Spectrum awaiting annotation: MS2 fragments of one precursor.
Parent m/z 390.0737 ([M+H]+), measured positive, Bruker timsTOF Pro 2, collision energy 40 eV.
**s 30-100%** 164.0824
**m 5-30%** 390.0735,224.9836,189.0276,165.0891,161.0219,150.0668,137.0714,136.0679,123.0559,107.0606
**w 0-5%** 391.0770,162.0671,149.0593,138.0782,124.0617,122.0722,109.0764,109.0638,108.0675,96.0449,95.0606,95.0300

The [M+H]+ assignment implies a neutral mass of 390.0737 - 1.0073 = 389.0664 Da.
179 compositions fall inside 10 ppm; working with C15H14F3N3O4S (+1.8 ppm; RDBE 9).
Identify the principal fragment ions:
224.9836 C7H4F3O3S+, loss of C8H11N3O
161.0219 C7H4F3O+, loss of C8H11N3O3S
137.0714 C7H9N2O+, loss of C8H6F3NO3S
107.0606 C6H7N2+, loss of C9H8F3NO4S
Structural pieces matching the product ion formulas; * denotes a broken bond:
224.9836 *S(=O)(=O)c1ccc(OC(F)(F)F)cc1
161.0219 *c1ccc(OC(F)(F)F)cc1
Candidate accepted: Cn1cnc2c(c1=O)CCN(S(=O)(=O)c1ccc(OC(F)(F)F)cc1)C2, C15H14F3N3O4S.
